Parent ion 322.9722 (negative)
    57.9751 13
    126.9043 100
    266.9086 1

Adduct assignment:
[M-H]-
Write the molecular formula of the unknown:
C9H13IN2OS
Candidate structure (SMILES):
c1(=O)nc(SCCCC)[nH]c(C)c1I
MS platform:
Orbitrap ID-X
Energy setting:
NCE 60%
